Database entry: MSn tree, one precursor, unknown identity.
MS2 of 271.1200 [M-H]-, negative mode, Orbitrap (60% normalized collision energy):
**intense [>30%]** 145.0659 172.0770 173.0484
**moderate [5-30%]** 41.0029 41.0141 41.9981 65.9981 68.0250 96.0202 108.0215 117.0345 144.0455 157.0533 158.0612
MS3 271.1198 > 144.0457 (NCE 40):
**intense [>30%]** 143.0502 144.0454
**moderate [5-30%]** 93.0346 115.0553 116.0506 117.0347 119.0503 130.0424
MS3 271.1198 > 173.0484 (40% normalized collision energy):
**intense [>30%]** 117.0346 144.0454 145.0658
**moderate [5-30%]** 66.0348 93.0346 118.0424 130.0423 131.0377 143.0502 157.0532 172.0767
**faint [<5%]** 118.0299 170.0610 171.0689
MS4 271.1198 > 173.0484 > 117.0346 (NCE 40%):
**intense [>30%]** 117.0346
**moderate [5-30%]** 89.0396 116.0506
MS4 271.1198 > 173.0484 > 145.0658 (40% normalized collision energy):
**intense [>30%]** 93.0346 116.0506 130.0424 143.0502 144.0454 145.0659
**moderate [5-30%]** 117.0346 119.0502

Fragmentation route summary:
C14H15N4O2- -(C4H8N3)-> C10H7NO2- -(C2H2NO)-> C8H5O-
1. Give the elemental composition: C14H16N4O2
2. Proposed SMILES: COc1ccc(C2CCN(C(=O)c3cn[nH]n3)C2)cc1
